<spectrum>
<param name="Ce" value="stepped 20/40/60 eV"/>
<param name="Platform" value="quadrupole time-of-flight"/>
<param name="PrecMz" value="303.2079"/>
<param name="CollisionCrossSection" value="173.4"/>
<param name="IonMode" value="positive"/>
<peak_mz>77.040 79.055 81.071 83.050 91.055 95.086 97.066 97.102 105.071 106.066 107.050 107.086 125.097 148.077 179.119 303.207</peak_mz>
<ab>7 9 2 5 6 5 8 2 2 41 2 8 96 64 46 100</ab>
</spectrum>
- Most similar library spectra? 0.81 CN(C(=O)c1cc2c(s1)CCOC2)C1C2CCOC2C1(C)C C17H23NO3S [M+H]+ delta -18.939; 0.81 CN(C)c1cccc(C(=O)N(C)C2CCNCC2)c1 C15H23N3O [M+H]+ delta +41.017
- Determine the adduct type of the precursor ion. [M+H]+
- Computed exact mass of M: 302.1994
- what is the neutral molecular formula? C18H26N2O2
- Which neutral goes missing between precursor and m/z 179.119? C8H12O
- Substructure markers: 91.055 = benzyl/tropylium, 77.040 = phenyl
- Structure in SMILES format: CC(=O)Nc1cccc(CN(C)C2C3CCOC3C2(C)C)c1
